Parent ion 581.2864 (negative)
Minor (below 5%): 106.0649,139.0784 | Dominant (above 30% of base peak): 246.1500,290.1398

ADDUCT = [2M-H]-
NEUTRAL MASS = 291.1471
FORMULA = C16H21NO4
FRAGMENTS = 290.1398 C16H20NO4-, 246.1500 C15H20NO2-
SMILES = OC(=O)c1ccc(NC(=O)C2C(C)OC(C)C2C)cc1C
INSTRUMENT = Bruker timsTOF Pro 2
COLLISION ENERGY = 40 eV
CCS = 262.3
